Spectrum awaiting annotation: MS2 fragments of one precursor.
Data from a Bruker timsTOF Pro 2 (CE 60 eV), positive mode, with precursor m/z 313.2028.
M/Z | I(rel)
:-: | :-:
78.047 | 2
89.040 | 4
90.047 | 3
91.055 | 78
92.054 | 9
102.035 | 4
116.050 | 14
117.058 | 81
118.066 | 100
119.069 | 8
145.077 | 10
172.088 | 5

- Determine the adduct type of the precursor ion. [M+H]+
- Composition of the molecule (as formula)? C18H24N4O
- Structural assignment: Cc1cc(CN2CCOC3(CCCC3)C2)ccc1-n1cncn1
- Best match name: 9-{[3-methyl-4-(1H-1,2,4-triazol-1-yl)phenyl]methyl}-6-oxa-9-azaspiro[4.5]decane
